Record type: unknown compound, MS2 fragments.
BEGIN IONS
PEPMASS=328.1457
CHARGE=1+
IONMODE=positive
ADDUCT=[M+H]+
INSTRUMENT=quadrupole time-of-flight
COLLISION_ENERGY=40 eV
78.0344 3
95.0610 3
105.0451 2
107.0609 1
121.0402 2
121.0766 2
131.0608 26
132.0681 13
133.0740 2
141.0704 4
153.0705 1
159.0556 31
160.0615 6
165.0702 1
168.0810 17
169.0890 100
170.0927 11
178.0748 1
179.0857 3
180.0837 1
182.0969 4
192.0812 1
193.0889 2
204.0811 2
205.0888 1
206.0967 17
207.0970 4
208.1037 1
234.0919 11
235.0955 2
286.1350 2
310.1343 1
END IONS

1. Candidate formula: C21H17N3O
2. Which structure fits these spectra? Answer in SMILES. O=c1cc(CNc2ccc(-c3ccccc3)cc2)nc2ccccn12
